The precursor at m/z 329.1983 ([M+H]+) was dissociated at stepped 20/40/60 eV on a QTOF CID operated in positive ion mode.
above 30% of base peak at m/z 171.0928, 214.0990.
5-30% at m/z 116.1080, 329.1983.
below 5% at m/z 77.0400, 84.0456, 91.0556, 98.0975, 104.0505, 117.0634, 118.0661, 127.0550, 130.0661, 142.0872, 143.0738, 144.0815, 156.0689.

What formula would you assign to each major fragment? 214.0990 C12H12N3O+; 171.0928 C11H11N2+; 116.1080 C6H14NO+; 98.0975 C6H12N+
Neutral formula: C18H24N4O2
Double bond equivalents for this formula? 9
Functional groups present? urea, benzene ring, morpholine, pyrazole
Can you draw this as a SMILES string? CC1CN(C(=O)NCCc2ccn(-c3ccccc3)n2)CC(C)O1
